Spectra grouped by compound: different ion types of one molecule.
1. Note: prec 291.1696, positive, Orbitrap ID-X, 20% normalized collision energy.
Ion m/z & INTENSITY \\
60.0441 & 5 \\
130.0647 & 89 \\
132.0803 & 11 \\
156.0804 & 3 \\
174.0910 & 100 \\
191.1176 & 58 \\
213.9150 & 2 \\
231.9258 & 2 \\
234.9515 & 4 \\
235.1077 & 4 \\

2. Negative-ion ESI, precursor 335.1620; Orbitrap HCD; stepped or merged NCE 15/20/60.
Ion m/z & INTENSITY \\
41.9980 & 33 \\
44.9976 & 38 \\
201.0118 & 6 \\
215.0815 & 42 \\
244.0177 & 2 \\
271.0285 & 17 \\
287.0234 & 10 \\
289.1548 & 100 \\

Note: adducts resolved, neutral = 290.1623 from 291.1696 as [M+H]+, 290.1638 from 335.1620 as [M+HCOO]-.
1. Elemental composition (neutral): C16H22N2O3
2. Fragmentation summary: from the [M+H]+ precursor, 191.1176 C11H15N2O+, 174.0910 C11H12NO+, 132.0803 C9H10N+, 130.0647 C9H8N+, 60.0441 C2H6NO+
3. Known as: Boc-d-tryptophanol
4. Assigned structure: C(=O)(NC(CO)Cc1c[nH]c2ccccc12)OC(C)(C)C
